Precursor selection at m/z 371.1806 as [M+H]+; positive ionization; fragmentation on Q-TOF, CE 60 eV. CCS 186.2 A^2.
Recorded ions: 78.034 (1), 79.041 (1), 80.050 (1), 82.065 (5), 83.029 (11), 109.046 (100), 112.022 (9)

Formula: C18H27FN2O3S
Substructures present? amide; sulfonamide; benzene ring; piperidine; aryl fluoride
Enter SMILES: CC(C)C(C)NC(=O)C1CCN(S(=O)(=O)Cc2ccc(F)cc2)CC1
